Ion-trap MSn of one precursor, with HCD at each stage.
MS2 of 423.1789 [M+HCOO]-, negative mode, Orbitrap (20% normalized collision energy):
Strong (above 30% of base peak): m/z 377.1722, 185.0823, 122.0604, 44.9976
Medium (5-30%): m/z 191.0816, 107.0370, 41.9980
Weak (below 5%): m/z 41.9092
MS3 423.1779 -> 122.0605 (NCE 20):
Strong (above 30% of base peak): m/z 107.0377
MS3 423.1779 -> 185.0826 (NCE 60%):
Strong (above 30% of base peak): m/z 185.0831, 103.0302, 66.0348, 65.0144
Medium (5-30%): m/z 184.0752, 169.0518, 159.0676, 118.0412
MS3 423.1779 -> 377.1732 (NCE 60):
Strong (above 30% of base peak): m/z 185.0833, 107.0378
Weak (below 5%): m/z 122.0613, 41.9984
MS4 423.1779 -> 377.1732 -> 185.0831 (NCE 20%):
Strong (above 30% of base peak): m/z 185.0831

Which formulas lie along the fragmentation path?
C21H23N6O4- -(C14H15N5O3)-> C7H8NO-
C21H23N6O4- -(CH2O2)-> C20H21N6O2- -(C10H12N2O2)-> C10H9N4-
Best-fit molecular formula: C20H22N6O2. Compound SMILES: COc1ccccc1NC(=O)NCCn1nc(-c2cnccn2)cc1C1CC1.
